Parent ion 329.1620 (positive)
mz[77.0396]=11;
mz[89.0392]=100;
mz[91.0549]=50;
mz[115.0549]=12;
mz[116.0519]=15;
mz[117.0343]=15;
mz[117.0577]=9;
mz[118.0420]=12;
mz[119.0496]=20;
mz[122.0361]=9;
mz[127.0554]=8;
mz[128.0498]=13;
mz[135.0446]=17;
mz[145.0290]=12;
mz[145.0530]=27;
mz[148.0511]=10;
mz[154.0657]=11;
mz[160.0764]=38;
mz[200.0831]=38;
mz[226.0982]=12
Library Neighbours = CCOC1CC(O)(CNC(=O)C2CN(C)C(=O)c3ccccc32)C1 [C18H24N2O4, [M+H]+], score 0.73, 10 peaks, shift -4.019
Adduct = [M+H]+
Formula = C17H20N4O3
Fragments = 160.0764 C10H10NO+, 91.0549 C7H7+, 89.0392 C7H5+
Rdbe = 10
Smiles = COCCn1ccc(NC(=O)C2CN(C)C(=O)c3ccccc32)n1
Instrument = Bruker timsTOF Pro 2
Collision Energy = 60 eV
Ccs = 175.8
